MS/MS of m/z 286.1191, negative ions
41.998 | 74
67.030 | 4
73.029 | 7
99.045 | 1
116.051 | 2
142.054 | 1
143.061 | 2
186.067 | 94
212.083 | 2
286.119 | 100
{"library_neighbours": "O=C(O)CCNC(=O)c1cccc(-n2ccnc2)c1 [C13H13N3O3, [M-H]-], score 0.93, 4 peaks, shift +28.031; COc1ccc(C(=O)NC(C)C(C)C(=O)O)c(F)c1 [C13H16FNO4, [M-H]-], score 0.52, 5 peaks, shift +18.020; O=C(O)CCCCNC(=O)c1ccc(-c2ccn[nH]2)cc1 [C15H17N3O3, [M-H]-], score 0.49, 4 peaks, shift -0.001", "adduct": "[M-H]-", "candidate_formulas": "C11H21F3NO2P (+0.6 ppm), C13H19F2N3S (-1.4 ppm), C15H17N3O3 (-2.1 ppm), C8H23ClN5O2P (-4.9 ppm); 13 CHNOPSFCl formulas within 5 ppm", "formula": "C15H17N3O3", "fragments": "186.067 C10H8N3O-, 73.029 C3H5O2-, 67.030 C3H3N2-, 41.998 CNO-", "smiles": "CC(NC(=O)c1ccc(-n2cccn2)cc1)C(C)C(=O)O", "instrument": "Orbitrap ID-X, MSn scans merged into one pseudo-MS2", "collision_energy": "NCE 20/30/40/60 merged"}
